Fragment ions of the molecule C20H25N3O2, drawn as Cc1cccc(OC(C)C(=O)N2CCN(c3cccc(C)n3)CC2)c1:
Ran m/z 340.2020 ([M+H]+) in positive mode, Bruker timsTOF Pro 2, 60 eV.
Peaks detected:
mid-size peaks (5-30%) | 107.086; 115.055; 161.108
big peaks (above 30% of base peak) | 91.055; 92.051; 121.077; 133.077; 135.090
